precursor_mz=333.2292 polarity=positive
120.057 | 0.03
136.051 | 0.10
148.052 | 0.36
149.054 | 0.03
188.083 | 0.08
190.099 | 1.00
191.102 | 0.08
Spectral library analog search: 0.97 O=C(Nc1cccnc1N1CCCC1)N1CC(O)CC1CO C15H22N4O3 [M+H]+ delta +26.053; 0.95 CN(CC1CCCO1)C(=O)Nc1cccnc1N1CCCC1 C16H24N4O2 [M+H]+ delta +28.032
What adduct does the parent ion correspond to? [M+H]+
Candidate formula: C18H28N4O2
Fragment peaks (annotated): 190.099 C10H12N3O+, 188.083 C10H10N3O+, 148.052 C7H6N3O+, 136.051 C6H6N3O+
Any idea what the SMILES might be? CC(C)(C)C1CN(C(=O)Nc2cccnc2N2CCCC2)CCO1
MS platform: Bruker timsTOF Pro 2
Energy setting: 40 eV
Collision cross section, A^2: 187.7
